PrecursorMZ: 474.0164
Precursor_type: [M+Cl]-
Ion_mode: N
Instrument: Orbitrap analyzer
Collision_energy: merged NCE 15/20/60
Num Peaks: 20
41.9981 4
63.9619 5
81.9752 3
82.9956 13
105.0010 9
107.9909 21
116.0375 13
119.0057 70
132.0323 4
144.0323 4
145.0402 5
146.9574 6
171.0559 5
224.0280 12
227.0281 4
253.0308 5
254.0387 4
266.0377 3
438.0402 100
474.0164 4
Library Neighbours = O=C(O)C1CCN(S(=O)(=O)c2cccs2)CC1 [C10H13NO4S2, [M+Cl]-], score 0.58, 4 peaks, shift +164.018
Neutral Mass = 439.0472
Formula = C18H15F2N3O4S2
Precursor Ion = C18H15ClF2N3O4S2-
Fragments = 438.0402 C18H14F2N3O4S2-, 145.0402 C8H5N2O-, 119.0057 C3HF2N2O-, 116.0375 C7H4N2-, 107.9909 C5H2NS-, 105.0010 C3H5O2S-, 82.9956 C4H3S-, 63.9619 O2S-
Rdbe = 12
Groups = amide, sulfone, benzene ring, thiophene
Smiles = CC1CC(NC(=O)c2ccc(-c3noc(C(F)F)n3)cc2)c2ccsc2S1(=O)=O
